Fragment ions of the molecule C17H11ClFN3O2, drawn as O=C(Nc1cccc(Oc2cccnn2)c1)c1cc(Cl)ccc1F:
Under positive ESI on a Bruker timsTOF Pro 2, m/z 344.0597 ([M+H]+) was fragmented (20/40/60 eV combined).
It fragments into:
93.034: 22 / 108.985: 56 "C6H2Cl+" / 116.050: 70 / 128.991: 308 "C6H3ClF+" / 142.053: 45 / 143.061: 80 "C9H7N2+" / 156.986: 868 "C7H3ClFO+" / 171.056: 169 / 195.048: 22 "C13H6FN+" / 326.050: 324 "C17H10ClFN3O+" / 344.060: 1000 "C17H12ClFN3O2+"
